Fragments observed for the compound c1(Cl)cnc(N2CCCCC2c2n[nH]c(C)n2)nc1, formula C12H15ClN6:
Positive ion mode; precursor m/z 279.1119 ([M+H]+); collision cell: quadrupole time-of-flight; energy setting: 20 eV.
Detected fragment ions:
84.056;2 C3H6N3+
138.103;4 C7H12N3+
142.017;6 C5H5ClN3+
150.103;27 C8H12N3+
182.049;42 C8H9ClN3+
196.064;34 C9H11ClN3+
279.113;100 C12H16ClN6+
Collision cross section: 160.6
